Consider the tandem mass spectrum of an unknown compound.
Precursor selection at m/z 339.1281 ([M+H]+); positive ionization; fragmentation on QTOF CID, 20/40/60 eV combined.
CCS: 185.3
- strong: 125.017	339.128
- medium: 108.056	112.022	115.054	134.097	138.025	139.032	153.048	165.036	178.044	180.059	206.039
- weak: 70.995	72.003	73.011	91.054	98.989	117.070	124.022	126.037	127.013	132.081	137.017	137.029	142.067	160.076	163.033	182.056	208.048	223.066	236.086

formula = C18H18N4OS
smiles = c1cccc(C2(NC(=O)c3sc(-c4cnn(C)c4)nc3C)CC2)c1
